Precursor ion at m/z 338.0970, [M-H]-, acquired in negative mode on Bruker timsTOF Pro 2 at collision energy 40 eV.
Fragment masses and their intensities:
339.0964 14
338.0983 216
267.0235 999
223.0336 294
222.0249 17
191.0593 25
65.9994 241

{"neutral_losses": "C4H9N (pyrrolidine) to 267.0235", "formula": "C18H17N3O2S", "groups": "amide, benzene ring, pyrrolidine, thiophene, pyrimidine", "name": "2-[2-oxo-2-(pyrrolidin-1-yl)ethyl]-5-phenyl-3H,4H-thieno[2,3-d]pyrimidin-4-one", "smiles": "O=C(Cc1nc2scc(-c3ccccc3)c2c(=O)[nH]1)N1CCCC1"}
